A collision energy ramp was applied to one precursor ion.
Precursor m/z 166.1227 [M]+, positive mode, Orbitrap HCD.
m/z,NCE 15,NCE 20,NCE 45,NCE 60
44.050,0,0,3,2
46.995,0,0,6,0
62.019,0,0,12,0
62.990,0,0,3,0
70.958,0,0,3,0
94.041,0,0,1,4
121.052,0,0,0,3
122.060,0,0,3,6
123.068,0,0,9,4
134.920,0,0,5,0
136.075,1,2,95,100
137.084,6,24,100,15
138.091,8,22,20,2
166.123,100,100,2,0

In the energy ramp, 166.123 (C10H16NO+) starts as the base peak and 136.075 (C8H10NO+) ends as it.
Q: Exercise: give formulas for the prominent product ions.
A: 138.091 C8H12NO+, 137.084 C8H11NO+, 136.075 C8H10NO+
Q: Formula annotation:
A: C10H16NO+
Q: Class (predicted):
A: Aniline and substituted anilines
Q: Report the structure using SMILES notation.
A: c1ccc([N+](C)(C)CC)cc1O
Q: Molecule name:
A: edrophonium
